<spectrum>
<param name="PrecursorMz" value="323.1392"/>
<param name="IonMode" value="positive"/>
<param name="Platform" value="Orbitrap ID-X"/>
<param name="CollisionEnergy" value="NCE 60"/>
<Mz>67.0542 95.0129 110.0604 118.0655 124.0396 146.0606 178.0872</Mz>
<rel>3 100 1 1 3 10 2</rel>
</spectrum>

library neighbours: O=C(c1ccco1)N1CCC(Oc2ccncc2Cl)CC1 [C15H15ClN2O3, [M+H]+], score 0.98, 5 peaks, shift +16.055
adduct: [M+H]+
candidate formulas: C19H18N2O3 (+0.6 ppm), C15H22F3O2P (+3.0 ppm), C17H23O4P (-4.6 ppm), C14H18F4N2O2 (+4.6 ppm); 24 CHNOPSFCl formulas within 5 ppm
formula: C19H18N2O3
fragments: 146.0606 C9H8NO+, 124.0396 C6H6NO2+, 95.0129 C5H3O2+
smiles: O=C(c1ccoc1)N1CCC(Oc2cccc3cccnc23)CC1
